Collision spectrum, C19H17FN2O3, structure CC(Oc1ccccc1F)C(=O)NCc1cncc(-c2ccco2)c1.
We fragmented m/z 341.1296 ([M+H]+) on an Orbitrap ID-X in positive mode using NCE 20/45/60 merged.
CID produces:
341.1290	88 C19H18FN2O3+
230.1048	18 C13H14N2O2+
229.0977	3 C13H13N2O2+
173.0710	100 C10H9N2O+
172.0757	19
146.0598	2 C9H8NO+
